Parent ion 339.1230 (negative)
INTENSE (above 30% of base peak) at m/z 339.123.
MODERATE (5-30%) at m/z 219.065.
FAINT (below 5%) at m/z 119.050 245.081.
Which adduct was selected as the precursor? [M-H]-. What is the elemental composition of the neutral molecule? C20H20O5. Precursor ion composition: C20H19O5-. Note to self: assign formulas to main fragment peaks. 219.065 C12H11O4-. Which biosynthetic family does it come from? Shikimates and Phenylpropanoids > Flavonoids. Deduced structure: CC(C)=CCc1c(O)cc(O)c2c1OC(c1ccc(O)cc1)CC2=O. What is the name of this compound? 8-Prenylnaringenin. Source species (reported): Humulus lupulus, Sophora tomentosa, Sophora flavescens, Sophora alopecuroides and 16 more. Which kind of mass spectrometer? Orbitrap ID-X. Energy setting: NCE 20%.
